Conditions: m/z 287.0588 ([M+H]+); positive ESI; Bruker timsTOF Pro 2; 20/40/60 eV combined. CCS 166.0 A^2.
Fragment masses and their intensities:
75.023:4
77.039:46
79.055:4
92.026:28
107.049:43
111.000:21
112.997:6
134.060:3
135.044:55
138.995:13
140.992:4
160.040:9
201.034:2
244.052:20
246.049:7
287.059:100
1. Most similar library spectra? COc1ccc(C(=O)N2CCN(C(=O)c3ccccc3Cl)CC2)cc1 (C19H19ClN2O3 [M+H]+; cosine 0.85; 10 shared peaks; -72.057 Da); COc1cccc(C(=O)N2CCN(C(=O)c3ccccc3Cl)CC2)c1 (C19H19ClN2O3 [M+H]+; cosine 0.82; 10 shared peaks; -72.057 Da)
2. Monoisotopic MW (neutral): 286.0509
3. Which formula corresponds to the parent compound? C15H11ClN2O2
4. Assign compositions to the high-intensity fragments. 111.000 C6H4Cl+, 107.049 C7H7O+, 77.039 C6H5+
5. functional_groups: methoxy; benzene ring; aryl chloride
6. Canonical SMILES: COc1cccc(-c2nnc(-c3cccc(Cl)c3)o2)c1
7. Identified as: 2-(3-chlorophenyl)-5-(3-methoxyphenyl)-1,3,4-oxadiazole
